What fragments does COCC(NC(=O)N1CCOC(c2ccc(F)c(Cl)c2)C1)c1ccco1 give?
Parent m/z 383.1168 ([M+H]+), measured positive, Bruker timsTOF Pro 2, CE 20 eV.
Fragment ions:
93.034 3; 95.049 14; 97.065 4; 125.060 100; 216.059 8; 242.038 2; 259.065 17; 315.091 8; 351.091 2
